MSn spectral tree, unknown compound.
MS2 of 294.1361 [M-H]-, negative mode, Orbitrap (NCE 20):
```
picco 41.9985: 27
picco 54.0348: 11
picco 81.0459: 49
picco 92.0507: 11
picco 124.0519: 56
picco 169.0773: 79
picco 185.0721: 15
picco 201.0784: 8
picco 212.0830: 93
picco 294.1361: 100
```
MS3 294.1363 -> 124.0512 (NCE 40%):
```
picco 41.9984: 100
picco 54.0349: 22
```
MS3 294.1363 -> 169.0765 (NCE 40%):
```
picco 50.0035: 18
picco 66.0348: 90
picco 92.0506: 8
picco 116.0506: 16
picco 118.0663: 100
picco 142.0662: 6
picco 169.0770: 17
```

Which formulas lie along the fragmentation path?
C16H16N5O- -(C11H10N2)-> C5H6N3O-
C16H16N5O- -(C5H7N3O)-> C11H9N2-
{"formula": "C16H17N5O", "smiles": "Cn1nccc1C(=O)NCCc1cnn(-c2ccccc2)c1"}
